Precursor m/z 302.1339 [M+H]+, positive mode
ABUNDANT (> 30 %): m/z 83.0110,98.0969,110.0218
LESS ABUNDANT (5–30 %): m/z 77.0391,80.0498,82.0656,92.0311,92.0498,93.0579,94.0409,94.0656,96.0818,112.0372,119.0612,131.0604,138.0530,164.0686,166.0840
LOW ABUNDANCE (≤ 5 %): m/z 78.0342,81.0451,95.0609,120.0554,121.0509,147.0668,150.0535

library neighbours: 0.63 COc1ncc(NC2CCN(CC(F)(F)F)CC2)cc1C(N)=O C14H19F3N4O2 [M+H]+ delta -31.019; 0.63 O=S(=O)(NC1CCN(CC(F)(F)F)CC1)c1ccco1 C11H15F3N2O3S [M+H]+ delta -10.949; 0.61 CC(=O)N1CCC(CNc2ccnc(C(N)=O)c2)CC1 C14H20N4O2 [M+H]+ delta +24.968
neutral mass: 301.1263
formula: C11H14F3N7
fragments: 110.0218 C3H3F3N+, 98.0969 C6H12N+, 83.0110 C2H2F3+
smiles: FC(F)(F)CN1CCC(CNc2ccc3nnnn3n2)C1
name: N-{[1-(2,2,2-trifluoroethyl)pyrrolidin-3-yl]methyl}-[1,2,3,4]tetrazolo[1,5-b]pyridazin-6-amine
instrument: Bruker timsTOF Pro 2
collision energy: 60 eV
ccs: 160.1
